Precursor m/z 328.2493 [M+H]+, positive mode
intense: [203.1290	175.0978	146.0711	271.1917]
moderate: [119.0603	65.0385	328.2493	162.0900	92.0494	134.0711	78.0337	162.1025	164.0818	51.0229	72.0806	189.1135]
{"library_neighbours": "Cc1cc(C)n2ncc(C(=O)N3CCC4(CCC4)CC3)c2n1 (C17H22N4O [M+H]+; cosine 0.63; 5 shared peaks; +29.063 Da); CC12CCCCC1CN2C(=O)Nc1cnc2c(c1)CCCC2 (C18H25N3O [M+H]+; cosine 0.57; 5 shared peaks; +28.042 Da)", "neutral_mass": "327.2423", "formula": "C19H29N5", "precursor_ion": "C19H30N5+", "fragments": "203.1290 C11H15N4+; 175.0978 C9H11N4+; 146.0711 C8H8N3+", "groups": "tertiary amine, pyrimidine", "smiles": "Cc1c(C)n(C2CCCC2)c2ncnc(N3CCCN(C)CC3)c12", "instrument": "Orbitrap ID-X, MSn scans merged into one pseudo-MS2", "collision_energy": "stepped or merged NCE 20/40/45/60"}
